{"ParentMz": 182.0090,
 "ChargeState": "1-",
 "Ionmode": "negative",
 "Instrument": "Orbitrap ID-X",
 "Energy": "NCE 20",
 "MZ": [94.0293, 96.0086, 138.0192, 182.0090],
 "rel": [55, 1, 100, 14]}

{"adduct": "[M-H]-", "formula": "C7H5NO5", "fragments": "138.0192 C6H4NO3-, 94.0293 C5H4NO-", "neutral_losses": "CO2 (carbon dioxide) to 138.0192", "class": "Pyridines and derivatives / Pyridinecarboxylic acids and derivatives", "smiles": "O=C(O)c1cc(=O)cc(C(=O)O)[nH]1", "name": "Chelidamic acid"}
